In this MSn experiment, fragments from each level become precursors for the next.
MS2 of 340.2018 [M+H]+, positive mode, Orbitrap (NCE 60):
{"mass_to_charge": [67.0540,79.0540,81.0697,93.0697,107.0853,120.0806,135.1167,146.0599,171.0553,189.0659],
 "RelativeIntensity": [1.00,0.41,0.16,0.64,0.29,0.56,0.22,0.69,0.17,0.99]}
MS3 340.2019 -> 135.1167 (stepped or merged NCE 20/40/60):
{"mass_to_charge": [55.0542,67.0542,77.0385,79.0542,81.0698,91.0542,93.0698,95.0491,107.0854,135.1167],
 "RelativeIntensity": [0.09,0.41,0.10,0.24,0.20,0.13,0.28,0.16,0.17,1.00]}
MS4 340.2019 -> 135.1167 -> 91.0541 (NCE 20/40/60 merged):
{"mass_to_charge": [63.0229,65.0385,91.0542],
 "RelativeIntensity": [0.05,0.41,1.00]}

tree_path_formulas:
C20H26N3O2+ -(C10H11N3O2)-> C10H15+ -(C3H8)-> C7H7+
{"formula": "C20H25N3O2", "smiles": "O=C(Nc1ccc2c(c1)C(=O)NCC2)NC1CC2CC1C1CCCC21"}
